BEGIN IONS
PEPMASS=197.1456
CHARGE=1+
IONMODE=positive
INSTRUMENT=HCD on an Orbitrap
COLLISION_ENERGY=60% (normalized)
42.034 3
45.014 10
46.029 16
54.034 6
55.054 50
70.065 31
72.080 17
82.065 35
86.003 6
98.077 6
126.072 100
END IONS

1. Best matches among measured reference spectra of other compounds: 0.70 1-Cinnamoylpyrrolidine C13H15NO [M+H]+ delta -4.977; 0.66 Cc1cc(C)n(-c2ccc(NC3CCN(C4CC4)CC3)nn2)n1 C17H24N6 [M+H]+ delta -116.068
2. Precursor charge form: [M+H-H2O]+
3. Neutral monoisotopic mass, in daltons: 214.1489
4. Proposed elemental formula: C9H19BN2O3
5. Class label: Organic acids and derivatives > Carboxylic acids and derivatives > Amino acids, peptides, and analogues
6. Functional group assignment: amide; primary amine; pyrrolidine
7. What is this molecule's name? Talabostat
8. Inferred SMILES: CC(C)C(N)C(=O)N1CCCC1B(O)O
